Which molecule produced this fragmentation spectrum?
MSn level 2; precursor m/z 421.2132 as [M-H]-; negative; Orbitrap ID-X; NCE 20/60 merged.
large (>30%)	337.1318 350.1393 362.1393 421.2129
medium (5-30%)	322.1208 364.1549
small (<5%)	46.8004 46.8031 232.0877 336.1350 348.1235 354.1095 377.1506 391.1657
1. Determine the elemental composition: C26H26N6
2. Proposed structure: Cc1ccc(-c2nc3ccc(-c4nc5ccc(N6CCN(C)CC6)cc5[nH]4)cc3[nH]2)cc1
